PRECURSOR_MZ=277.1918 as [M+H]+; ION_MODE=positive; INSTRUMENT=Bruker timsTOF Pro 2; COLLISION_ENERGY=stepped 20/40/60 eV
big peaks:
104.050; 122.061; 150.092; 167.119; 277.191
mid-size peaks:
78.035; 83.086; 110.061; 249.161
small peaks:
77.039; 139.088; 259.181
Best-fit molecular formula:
C16H24N2O2
Best-matching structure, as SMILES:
C=C(C)CC(C)C(=O)NCCc1cccc(OCC)n1
